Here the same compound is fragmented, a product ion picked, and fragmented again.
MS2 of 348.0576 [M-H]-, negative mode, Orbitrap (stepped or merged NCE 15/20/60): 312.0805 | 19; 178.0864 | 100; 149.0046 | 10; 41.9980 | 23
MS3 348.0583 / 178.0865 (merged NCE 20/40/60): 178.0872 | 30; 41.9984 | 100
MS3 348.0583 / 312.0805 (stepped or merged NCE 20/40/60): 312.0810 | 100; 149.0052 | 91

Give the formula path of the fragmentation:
C16H15ClN3O2S-, minus C6H3ClN2S gives C10H12NO2-
C16H15ClN3O2S-, minus ClH gives C16H14N3O2S-
Formula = C16H16ClN3O2S
Smiles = CCCOc1ccc(C(=O)NC(=S)Nc2cccnc2Cl)cc1
